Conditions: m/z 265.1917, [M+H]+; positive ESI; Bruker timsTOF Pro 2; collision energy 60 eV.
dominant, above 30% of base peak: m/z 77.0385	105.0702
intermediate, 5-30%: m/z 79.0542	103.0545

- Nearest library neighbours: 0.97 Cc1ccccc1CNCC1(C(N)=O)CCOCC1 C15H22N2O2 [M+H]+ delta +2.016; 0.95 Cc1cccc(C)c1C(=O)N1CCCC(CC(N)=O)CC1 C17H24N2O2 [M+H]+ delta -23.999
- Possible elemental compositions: C15H24N2O2 (+2.4 ppm), C13H29O3P (-3.8 ppm), C14H29ClO2 (-4.5 ppm), C8H21FN8O (+8.3 ppm); 7 CHNOPSFCl formulas within 10 ppm
- MolecularFormula: C15H24N2O2
- SMILES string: Cc1ccccc1CNC(=O)CN(C)C(C)(C)CO
